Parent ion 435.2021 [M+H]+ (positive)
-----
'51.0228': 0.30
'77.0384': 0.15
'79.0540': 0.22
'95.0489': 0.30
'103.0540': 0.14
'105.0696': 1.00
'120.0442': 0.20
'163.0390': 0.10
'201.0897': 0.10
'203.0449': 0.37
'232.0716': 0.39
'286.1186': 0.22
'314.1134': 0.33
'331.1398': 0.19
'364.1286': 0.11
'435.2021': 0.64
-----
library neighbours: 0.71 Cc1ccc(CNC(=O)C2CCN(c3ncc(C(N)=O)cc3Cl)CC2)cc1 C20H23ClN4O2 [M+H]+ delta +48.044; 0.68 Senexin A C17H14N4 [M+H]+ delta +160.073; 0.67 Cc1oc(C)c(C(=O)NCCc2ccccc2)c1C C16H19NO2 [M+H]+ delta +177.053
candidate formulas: C18H27N8O3P (+1.0 ppm), C24H26N4O4 (-1.3 ppm), C13H31FN6O7S (-2.5 ppm); 77 CHNOPSFCl formulas within 5 ppm
formula: C24H26N4O4
fragments: 314.1134 C16H16N3O4+, 232.0716 C11H10N3O3+, 203.0449 C10H7N2O3+, 105.0696 C8H9+, 95.0489 C6H7O+
diagnostic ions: 77.0384 = phenyl
groups: ester; amide; methoxy; benzene ring; piperidine; pyrimidine
smiles: COC(=O)c1ccc2c(=O)n(CCc3ccccc3)c(N3CCC(C(N)=O)CC3)nc2c1
name: METHYL 2-(4-CARBAMOYLPIPERIDIN-1-YL)-4-OXO-3-(2-PHENYLETHYL)-3,4-DIHYDROQUINAZOLINE-7-CARBOXYLATE
instrument: Orbitrap ID-X, MSn scans merged into one pseudo-MS2
collision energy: NCE 20/40/45/60 merged
